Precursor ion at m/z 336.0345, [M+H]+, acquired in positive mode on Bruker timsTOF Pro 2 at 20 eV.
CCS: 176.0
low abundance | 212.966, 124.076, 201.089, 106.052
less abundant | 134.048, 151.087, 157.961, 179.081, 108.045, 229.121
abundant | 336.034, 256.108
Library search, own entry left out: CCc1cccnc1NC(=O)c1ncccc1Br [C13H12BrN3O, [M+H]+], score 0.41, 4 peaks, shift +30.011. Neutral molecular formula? C14H14BrN3O2. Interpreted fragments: 256.108 C14H14N3O2+; 179.081 C9H11N2O2+; 157.961 C5H5BrN+; 151.087 C8H11N2O+; 134.048 C7H6N2O+. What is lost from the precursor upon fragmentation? BrH (hydrogen bromide) to 256.108. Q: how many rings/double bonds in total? 9. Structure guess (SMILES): O=C(NCc1ccncc1Br)c1noc2c1CCCC2.
